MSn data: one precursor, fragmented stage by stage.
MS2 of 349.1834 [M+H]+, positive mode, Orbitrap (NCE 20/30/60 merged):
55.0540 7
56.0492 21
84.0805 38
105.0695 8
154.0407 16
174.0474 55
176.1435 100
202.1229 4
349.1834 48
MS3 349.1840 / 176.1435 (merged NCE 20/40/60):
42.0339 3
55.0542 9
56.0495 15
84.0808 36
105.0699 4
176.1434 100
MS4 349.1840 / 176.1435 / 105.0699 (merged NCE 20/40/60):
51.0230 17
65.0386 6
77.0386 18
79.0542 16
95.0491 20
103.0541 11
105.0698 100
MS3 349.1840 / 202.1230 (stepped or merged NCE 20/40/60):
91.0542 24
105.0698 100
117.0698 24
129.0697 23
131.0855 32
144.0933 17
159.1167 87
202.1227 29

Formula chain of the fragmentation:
C18H23F2N4O+, minus C6H5F2N3O gives C12H18N+, minus C4H9N gives C8H9+
C18H23F2N4O+, minus C5H7F2N3 gives C13H16NO+
1. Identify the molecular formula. C18H22F2N4O
2. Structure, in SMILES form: n1(CC(F)F)ccc(NC(=O)N2CCC(c3ccccc3C)CC2)n1
